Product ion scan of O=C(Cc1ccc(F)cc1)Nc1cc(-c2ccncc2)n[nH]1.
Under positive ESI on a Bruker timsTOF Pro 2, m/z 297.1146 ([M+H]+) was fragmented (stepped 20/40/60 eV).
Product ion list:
MAJOR (30-100%): 131.0611,297.1159. MODERATE (5-30%): 79.0426,104.0504,109.0458,160.0632,279.1040. MINOR (0-5%): 83.0296,105.0579,106.0661,117.0581,161.0828,187.0606.
